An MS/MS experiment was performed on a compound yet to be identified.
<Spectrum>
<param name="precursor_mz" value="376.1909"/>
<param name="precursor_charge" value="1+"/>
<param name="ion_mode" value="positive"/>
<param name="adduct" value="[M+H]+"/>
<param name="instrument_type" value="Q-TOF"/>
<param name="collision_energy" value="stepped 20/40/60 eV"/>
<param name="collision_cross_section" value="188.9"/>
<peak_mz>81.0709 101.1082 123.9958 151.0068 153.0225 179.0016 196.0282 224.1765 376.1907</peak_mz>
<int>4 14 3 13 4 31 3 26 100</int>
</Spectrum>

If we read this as [M+H]+, the neutral should be 376.1909 - 1.0073 = 375.1836 Da.
Taking C19H26ClN5O from the 65 candidates at 10 ppm (+2.8 ppm error, RDBE 9).
Main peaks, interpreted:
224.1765 C12H22N3O+, loss of C7H5ClN2
196.0282 C8H7ClN3O+, loss of C11H20N2
179.0016 C8H4ClN2O+, loss of C11H23N3
153.0225 C7H6ClN2+, loss of C12H21N3O
151.0068 C7H4ClN2+, loss of C12H23N3O
101.1082 C5H13N2+, loss of C14H14ClN3O
81.0709 C6H9+, loss of C13H18ClN5O
Solution: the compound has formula C19H26ClN5O and SMILES CN1CCN(C2CCC(NC(=O)c3ncc4cc(Cl)ccn34)CC2)CC1.
